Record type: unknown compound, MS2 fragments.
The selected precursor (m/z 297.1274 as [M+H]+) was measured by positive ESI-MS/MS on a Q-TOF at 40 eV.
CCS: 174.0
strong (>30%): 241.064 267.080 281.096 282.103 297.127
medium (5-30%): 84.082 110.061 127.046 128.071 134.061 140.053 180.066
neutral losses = CH3 (a methyl radical) to 282.103, C4H8 (butene) to 241.064
diagnostic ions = 84.082 = tetrahydropyridinium (piperidine type)
formula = C14H20N2O3S
rdbe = 6
smiles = CC(C)(C)c1ncc(C(=O)N2CCC(C(=O)O)CC2)s1
